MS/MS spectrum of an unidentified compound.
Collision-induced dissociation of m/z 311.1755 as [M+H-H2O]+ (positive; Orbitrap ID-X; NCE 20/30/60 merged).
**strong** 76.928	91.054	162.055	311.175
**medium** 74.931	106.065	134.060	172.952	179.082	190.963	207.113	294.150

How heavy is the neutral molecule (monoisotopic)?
328.1787
Looking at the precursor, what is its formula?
C19H23N2O2+
Top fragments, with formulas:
294.150 C19H20NO2+, 207.113 C11H15N2O2+, 179.082 C9H11N2O2+, 162.055 C9H8NO2+, 134.060 C8H8NO+, 106.065 C7H8N+, 91.054 C7H7+
State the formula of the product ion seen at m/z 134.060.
C8H8NO+
Losses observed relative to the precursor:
H3N (ammonia) to 294.150
Diagnostic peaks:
91.054 = benzyl/tropylium
Chemical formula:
C19H24N2O3
Identify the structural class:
Benzenoids > Benzene and substituted derivatives > Benzoic acids and derivatives
Identity:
labetalol
Best-matching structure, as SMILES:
CC(CCc1ccccc1)NCC(O)c1ccc(O)c(C(N)=O)c1
